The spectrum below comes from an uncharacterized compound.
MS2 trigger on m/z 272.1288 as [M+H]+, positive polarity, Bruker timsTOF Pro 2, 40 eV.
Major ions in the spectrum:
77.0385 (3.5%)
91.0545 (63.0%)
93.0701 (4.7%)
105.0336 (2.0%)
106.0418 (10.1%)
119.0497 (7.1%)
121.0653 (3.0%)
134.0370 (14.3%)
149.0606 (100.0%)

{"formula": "C16H17NO3", "smiles": "COc1ccc(NC(=O)c2cccc(C)c2OC)cc1"}
